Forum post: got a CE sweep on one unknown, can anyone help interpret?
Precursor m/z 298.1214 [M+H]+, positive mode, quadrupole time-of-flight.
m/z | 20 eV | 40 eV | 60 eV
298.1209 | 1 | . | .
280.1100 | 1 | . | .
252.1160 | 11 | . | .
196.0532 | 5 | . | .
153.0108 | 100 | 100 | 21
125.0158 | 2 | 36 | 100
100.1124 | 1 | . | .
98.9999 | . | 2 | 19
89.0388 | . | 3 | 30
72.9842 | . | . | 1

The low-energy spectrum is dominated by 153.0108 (C8H6ClO+), the high-energy spectrum by 125.0158 (C7H6Cl+).
fragments: 252.1160 C14H19ClNO+, 153.0108 C8H6ClO+, 125.0158 C7H6Cl+, 89.0388 C7H5+
formula: C15H20ClNO3
name: 2-[(2-chloro-3-methylphenyl)formamido]-4,4-dimethylpentanoic acid
smiles: Cc1cccc(C(=O)NC(CC(C)(C)C)C(=O)O)c1Cl
